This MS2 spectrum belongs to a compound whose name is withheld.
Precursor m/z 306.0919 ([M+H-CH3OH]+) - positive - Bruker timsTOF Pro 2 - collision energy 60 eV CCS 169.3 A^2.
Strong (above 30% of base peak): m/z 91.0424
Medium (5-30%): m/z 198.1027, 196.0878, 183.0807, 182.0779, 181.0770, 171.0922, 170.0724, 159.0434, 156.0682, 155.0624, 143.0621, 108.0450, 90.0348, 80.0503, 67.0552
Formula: C15H19N3O4S
Smiles: COC(C)(c1nc(-c2cccc(NS(C)(=O)=O)c2)no1)C1CC1
